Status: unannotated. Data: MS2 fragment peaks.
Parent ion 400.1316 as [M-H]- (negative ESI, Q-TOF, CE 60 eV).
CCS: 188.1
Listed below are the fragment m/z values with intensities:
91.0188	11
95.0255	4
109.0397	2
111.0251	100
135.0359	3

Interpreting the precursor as [M-H]- gives M = 400.1316 + 1.0073, i.e. 401.1389 Da.
140 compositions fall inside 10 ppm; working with C20H20FN3O5 (+0.4 ppm; RDBE 12).
The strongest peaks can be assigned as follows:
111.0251 C6H4FO-, loss of C14H15N3O4
91.0188 C6H3O-, loss of C14H16FN3O4
Bond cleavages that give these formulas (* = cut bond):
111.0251 *Oc1ccc(F)cc1
91.0188 *Oc1ccc(*)cc1
The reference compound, CCC(Oc1ccc(F)cc1)C(=O)Nc1nonc1-c1ccc(OC)c(OC)c1, has the formula C20H20FN3O5.
